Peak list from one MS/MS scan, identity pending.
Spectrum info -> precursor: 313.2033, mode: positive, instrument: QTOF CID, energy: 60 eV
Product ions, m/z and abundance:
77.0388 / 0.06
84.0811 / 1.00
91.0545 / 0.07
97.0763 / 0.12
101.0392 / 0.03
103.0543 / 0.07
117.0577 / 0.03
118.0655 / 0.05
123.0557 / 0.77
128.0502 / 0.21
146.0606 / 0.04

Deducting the [M+H]+ adduct from the precursor gives 313.2033 - 1.0073 = 312.1960 Da.
Candidate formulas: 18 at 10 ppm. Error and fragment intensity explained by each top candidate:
C15H25FN4O2 -0.4 ppm, 89%
C16H29N2O2P -2.1 ppm, 89%
C17H29ClN2O -2.6 ppm, 83%
C18H24N4O +3.2 ppm, 100%
C15H28N4OS -7.6 ppm, 89%
Record: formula C18H24N4O; mass accuracy +3.2 ppm; RDBE 9; chosen by fragment support.
Peak-by-peak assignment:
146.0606 C9H8NO+, loss of C9H17N3
128.0502 C9H6N+, loss of C9H19N3O
123.0557 C6H7N2O+, loss of C12H18N2
118.0655 C8H8N+, loss of C10H17N3O
103.0543 C8H7+, loss of C10H18N4O
97.0763 C5H9N2+, loss of C13H16N2O
91.0545 C7H7+, loss of C11H18N4O; benzyl/tropylium
84.0811 C5H10N+, loss of C13H15N3O
77.0388 C6H5+, loss of C12H20N4O; phenyl
Observed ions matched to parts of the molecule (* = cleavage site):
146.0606 *CCc1cccc(NC(*)=O)c1
123.0557 *C(=O)c1cc(C)nn1C
118.0655 *CCc1cccc(N*)c1
103.0543 *CCc1cccc(*)c1
Here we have 1,3-dimethyl-N-{3-[2-(pyrrolidin-1-yl)ethyl]phenyl}-1H-pyrazole-5-carboxamide, C18H24N4O, whose SMILES is n1(C)nc(C)cc1C(=O)Nc1cccc(CCN2CCCC2)c1.
